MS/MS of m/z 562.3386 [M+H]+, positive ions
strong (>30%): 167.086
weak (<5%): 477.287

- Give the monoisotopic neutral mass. 561.3315
- Which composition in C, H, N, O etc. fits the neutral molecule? C32H43N5O4
- Formula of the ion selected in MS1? C32H44N5O4+
- What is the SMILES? C(=O)(NC(c1ccccc1)c1ccccc1)C1CCC2CCN(C(=O)CC(C)C)CC(NC(=O)C(C)NC)C(=O)N21
- Instrument: Orbitrap ID-X
- Energy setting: NCE 20
